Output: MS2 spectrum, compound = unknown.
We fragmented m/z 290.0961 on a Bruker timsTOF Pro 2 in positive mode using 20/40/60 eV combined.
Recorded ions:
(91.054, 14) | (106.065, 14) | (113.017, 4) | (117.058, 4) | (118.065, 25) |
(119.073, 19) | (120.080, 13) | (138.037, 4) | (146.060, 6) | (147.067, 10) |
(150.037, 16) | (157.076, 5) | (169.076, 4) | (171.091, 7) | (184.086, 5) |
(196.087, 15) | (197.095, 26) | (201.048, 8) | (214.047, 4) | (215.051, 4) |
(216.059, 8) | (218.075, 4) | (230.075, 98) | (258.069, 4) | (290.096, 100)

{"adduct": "[M+H]+", "neutral_mass": "289.0885", "precursor_ion": "C14H16N3O2S+", "formula": "C14H15N3O2S", "smiles": "COCC(=O)Nc1ccc(Sc2ncccn2)cc1C"}
